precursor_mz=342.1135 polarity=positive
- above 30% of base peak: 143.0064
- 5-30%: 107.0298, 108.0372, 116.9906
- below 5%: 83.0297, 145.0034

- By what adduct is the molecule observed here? [M+H]+
- Candidate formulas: C7H16F5N7OS (+1.5 ppm), C14H17ClFN5O2 (+2.2 ppm), C14H19N3O5S (+4.9 ppm); 74 CHNOPSFCl formulas within 10 ppm
- What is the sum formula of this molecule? C14H17ClFN5O2
- Which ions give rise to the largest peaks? 143.0064 C7H5ClF+; 108.0372 C7H5F+; 107.0298 C7H4F+
- Groups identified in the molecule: benzene ring; aryl fluoride; aryl chloride
- In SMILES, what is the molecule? CN(CC1COCCO1)c1nnnn1Cc1ccc(F)c(Cl)c1
- Instrument: Bruker timsTOF Pro 2
- Which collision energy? 60 eV
- CCS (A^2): 177.1
